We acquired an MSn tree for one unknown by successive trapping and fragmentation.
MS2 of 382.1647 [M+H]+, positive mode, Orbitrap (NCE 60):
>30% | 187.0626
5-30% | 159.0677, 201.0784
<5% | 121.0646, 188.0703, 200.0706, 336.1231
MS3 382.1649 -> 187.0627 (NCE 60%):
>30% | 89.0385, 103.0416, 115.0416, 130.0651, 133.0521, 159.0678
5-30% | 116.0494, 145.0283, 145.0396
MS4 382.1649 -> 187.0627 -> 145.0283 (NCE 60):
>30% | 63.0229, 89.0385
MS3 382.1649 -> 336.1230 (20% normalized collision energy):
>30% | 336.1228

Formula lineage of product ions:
C22H24NO5+ -(C11H15O3)-> C11H9NO2+ -(C2H4N)-> C9H5O2+
C22H24NO5+ -(C2H6O)-> C20H18NO4+
FORMULA: C22H23NO5
SMILES: CCOCCn1ccc2c(OCC(=O)c3ccc(OC)cc3)cccc2c1=O
